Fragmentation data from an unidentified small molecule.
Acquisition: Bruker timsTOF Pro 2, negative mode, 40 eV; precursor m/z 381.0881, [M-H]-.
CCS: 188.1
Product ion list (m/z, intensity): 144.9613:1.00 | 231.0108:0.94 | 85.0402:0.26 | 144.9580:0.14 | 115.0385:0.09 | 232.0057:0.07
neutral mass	382.0963
precursor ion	C17H19Cl2N4O2-
formula	C17H20Cl2N4O2
rdbe	9
smiles	Cc1nn(C)c(C)c1CC(=O)NCCNC(=O)c1ccc(Cl)c(Cl)c1
